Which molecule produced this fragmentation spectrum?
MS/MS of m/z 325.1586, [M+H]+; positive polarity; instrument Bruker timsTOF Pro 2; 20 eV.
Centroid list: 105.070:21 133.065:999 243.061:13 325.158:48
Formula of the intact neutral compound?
C16H24N2O3S
Annotation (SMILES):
Cc1ccc(C(=O)N2CCCCC2CNS(C)(=O)=O)c(C)c1
